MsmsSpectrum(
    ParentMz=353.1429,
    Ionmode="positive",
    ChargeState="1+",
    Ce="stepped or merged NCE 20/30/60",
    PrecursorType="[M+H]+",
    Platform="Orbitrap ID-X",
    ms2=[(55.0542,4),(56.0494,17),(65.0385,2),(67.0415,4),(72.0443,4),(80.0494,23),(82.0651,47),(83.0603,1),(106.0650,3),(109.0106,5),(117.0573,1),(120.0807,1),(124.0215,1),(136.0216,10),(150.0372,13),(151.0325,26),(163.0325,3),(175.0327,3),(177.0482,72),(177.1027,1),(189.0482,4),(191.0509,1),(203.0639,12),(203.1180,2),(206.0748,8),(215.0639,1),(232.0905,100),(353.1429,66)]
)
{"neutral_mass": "352.1358", "formula": "C19H20N4OS", "rdbe": "12", "groups": "amide, tertiary amine, aniline nitrogen, benzene ring, piperazine, thiazole", "smiles": "O=C(CN1CCN(c2nc3ccccc3s2)CC1)Nc1ccccc1"}
